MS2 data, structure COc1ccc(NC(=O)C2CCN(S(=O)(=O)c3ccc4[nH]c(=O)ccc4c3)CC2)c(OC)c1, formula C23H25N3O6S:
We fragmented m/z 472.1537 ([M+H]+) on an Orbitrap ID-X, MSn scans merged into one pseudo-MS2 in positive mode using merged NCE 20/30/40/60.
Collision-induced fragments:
strong (>30%): 319.075 [C15H15N2O4S+] 291.080 [C14H15N2O3S+] 208.006 [C9H6NO3S+] 89.038 [C7H5+] 116.049 [C8H6N+] 237.033 [C10H9N2O3S+] 172.050 160.039 [C9H6NO2+]
